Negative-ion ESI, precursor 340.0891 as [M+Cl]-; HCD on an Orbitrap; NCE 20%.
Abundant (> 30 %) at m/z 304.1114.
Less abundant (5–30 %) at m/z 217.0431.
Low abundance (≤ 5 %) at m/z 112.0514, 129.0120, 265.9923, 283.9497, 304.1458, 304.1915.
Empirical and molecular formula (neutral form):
C15H19N3O2S
Determine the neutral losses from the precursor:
ClH (hydrogen chloride) to 304.1114
What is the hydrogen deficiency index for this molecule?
8
Annotated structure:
Cc1ccc2[nH]c(SCC(=O)N3CCOCC3)nc2c1C
